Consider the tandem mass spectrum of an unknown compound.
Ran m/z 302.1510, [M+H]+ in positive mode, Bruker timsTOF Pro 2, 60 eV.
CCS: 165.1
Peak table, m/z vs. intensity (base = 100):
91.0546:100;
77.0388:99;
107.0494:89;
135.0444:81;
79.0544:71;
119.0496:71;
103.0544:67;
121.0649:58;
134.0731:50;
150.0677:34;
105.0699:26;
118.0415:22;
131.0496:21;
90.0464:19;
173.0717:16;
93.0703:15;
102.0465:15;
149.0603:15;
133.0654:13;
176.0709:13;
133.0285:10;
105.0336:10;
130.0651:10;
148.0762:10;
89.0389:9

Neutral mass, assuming [M+H]+: 302.1510 - 1.0073 = 301.1437 Da.
Accurate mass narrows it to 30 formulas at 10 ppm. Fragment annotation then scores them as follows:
C9H19N9OS +1.3 ppm, 98%
C16H19N3O3 +3.6 ppm, 100%
C9H16FN9O2 +8.7 ppm, 100%
Candidate C16H19N3O3 preferred (+3.6 ppm, RDBE 9); candidates such as C9H16FN9O2 achieve the same coverage only with more heteroatom kinds.
Identify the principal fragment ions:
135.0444 C8H7O2+, loss of C8H13N3O
119.0496 C8H7O+, loss of C8H13N3O2
107.0494 C7H7O+, loss of C9H13N3O2; hydroxybenzyl
103.0544 C8H7+, loss of C8H13N3O3
91.0546 C7H7+, loss of C9H13N3O3; benzyl/tropylium
79.0544 C6H7+, loss of C10H13N3O3
77.0388 C6H5+, loss of C10H15N3O3; phenyl
Fragments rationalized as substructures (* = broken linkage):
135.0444 *c1ccc(OC)c(OC)c1
Solution: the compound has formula C16H19N3O3 and SMILES CCc1nc(C#N)c(NCCc2ccc(OC)c(OC)c2)o1.
